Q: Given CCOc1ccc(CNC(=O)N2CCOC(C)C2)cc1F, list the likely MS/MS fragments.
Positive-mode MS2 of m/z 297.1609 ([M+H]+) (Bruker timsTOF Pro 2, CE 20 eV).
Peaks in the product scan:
BEGIN PEAKS
128.0710=100 [C6H10NO2+]
153.0716=64 [C9H10FO+]
125.0403=28 [C7H6FO+]
102.0916=26 [C5H12NO+]
157.0978=22 [C7H13N2O2+]
297.1629=6 [C15H22FN2O3+]
END PEAKS
